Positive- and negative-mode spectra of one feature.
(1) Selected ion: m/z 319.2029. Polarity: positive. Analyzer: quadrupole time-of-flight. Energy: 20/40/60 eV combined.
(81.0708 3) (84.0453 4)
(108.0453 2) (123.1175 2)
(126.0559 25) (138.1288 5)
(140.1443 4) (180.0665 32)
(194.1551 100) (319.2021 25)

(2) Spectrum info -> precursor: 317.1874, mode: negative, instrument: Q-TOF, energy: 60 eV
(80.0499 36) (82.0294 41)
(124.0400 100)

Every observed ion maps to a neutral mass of 318.1956 from 319.2029 as [M+H]+; 318.1947 from 317.1874 as [M-H]-.
1. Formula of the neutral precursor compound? C18H26N2O3
2. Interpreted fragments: from the [M-H]- precursor, 124.0400 C6H6NO2-, 82.0294 C4H4NO-, 80.0499 C5H6N-
3. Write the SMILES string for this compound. Cc1cc(O)cc(=O)n1CCC(=O)N1CC(C)(C)C2CCCC21
